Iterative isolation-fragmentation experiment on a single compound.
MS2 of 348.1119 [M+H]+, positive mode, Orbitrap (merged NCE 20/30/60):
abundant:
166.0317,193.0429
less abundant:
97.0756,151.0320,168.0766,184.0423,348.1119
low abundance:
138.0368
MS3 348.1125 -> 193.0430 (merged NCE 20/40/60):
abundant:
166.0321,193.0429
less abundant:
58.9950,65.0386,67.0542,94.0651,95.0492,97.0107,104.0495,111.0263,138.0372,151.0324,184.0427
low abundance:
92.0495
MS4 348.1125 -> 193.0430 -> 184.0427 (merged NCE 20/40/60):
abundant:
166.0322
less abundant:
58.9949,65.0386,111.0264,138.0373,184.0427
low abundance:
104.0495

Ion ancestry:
C15H18N5O3S+ -(C6H9N3O2)-> C9H9N2OS+
FORMULA: C15H17N5O3S
SMILES: Cc1sc2nc(CN3CCN4C(=O)NC(=O)C4C3)[nH]c(=O)c2c1C
